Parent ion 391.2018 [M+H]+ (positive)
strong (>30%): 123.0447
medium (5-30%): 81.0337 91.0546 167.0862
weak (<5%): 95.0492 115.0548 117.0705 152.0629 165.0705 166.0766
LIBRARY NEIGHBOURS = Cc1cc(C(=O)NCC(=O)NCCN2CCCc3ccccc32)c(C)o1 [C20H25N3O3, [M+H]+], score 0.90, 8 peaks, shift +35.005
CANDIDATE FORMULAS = C24H26N2O3 (+0.5 ppm), C19H29F3N2OS (-1.9 ppm), C13H28F2N4O7 (+4.9 ppm), C15H31N6O2PS (-5.5 ppm); 84 CHNOPSFCl formulas within 10 ppm
FORMULA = C24H26N2O3
DIAGNOSTIC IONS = 91.0546 = benzyl/tropylium
RDBE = 13
SMILES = c1cccc(C(CCNC(=O)CNC(=O)c2cc(C)oc2C)c2ccccc2)c1
INSTRUMENT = Bruker timsTOF Pro 2
COLLISION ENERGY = 60 eV
CCS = 201.8
